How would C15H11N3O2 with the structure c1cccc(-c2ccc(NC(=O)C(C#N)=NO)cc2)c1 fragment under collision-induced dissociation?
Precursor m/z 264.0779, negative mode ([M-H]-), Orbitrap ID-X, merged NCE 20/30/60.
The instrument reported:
264.0767:0.31  194.0604:0.30  168.0815:1.00  69.0090:0.04  41.9981:0.89
